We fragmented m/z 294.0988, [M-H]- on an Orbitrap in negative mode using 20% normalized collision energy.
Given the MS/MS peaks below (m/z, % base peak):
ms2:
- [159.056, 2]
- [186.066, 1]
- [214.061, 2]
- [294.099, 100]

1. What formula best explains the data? C15H13N5O2
2. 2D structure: CN(Cc1nc(=O)c2ccccc2[nH]1)C(=O)c1cnccn1
